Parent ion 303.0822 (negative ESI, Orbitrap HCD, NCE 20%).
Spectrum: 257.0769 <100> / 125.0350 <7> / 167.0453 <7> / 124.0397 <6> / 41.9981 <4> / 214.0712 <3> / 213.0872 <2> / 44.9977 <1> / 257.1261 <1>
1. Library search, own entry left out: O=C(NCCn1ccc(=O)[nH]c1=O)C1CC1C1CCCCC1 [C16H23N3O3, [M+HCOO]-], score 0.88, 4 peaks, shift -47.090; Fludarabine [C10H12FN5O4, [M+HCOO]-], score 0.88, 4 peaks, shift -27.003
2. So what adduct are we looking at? [M+HCOO]-
3. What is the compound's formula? C10H14N2O6
4. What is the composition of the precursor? C11H15N2O8-
5. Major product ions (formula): 257.0769 C10H13N2O6-, 167.0453 C7H7N2O3-, 125.0350 C5H5N2O2-, 124.0397 C6H6NO2-, 41.9981 CNO-
6. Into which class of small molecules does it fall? Nucleosides, nucleotides, and analogues > Pyrimidine nucleosides
7. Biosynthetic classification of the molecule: Carbohydrates / Nucleosides
8. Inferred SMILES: Cc1cn(C2OC(CO)C(O)C2O)c(=O)[nH]c1=O
9. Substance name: 5-Methyluridine
10. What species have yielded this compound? Ctenodiscus crispatus
